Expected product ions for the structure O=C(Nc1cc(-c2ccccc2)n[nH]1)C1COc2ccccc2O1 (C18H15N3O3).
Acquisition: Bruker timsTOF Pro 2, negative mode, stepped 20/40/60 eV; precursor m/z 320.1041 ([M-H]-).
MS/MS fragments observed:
93.0348 [87] / 108.0216 [12] / 109.0295 [65] / 121.0297 [69] / 135.0453 [3] / 149.0246 [41] / 158.0726 [25] / 168.0571 [5] / 170.0725 [100] / 184.0521 [20] / 210.0672 [4] / 212.0821 [2] / 250.0996 [10] / 320.1051 [86]
